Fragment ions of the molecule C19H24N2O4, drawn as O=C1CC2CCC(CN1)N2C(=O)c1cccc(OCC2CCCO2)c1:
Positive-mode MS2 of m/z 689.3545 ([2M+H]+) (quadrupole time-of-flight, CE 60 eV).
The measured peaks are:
major, above 30% of base peak: 205.0866 [C12H13O3+]. moderate, 5-30%: 123.0928 [C7H11N2+]	303.1712 [C17H23N2O3+]	345.1812 [C19H25N2O4+].
Ion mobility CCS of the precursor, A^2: 251.4
